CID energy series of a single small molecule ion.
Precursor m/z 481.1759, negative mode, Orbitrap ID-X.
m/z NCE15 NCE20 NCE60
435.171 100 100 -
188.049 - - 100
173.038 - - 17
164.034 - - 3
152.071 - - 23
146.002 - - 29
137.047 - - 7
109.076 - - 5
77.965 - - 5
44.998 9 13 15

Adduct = [M+HCOO]-
Fragments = 435.171 C20H27N4O5S-
Formula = C20H28N4O5S
Smiles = COc1cc(NC(=O)C2CCN(S(=O)(=O)c3cn(C(C)C)cn3)CC2)cc(OC)c1
Name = N-(3,5-DIMETHOXYPHENYL)-1-{[1-(PROPAN-2-YL)-1H-IMIDAZOL-4-YL]SULFONYL}PIPERIDINE-4-CARBOXAMIDE
